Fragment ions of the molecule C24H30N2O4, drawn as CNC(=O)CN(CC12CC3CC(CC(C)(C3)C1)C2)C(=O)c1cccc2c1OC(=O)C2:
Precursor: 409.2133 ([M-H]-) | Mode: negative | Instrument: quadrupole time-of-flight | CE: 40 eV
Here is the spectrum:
Mz 89.0399 Int 151 | Mz 112.0272 Int 343 | Mz 133.0287 Int 351 | Mz 146.0616 Int 113 | Mz 158.0235 Int 93 |
Mz 172.0397 Int 74 | Mz 190.0503 Int 91 | Mz 236.1653 Int 243 | Mz 275.1783 Int 244 | Mz 308.2025 Int 215 |
Mz 378.1712 Int 67 | Mz 409.2121 Int 1000
